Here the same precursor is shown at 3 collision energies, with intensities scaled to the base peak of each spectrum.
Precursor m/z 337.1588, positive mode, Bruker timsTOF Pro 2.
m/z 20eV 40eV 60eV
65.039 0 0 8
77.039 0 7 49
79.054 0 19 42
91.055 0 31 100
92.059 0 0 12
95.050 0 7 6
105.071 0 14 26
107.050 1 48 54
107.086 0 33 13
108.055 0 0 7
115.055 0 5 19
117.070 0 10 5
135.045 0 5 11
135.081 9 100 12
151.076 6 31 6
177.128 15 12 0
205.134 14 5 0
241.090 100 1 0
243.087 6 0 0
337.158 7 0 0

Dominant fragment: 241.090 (C12H17O3S+) at low energy, 91.055 (C7H7+) at high energy.
- Identify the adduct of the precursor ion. [M+H]+
- List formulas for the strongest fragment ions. 241.090 C12H17O3S+; 177.128 C12H17O+; 135.081 C9H11O+; 115.055 C9H7+; 107.086 C8H11+; 105.071 C8H9+; 91.055 C7H7+; 77.039 C6H5+
- What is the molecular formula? C17H24N2O3S
- SMILES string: CCCOc1ccc(S(=O)(=O)n2nc(C)cc2C)cc1C(C)C
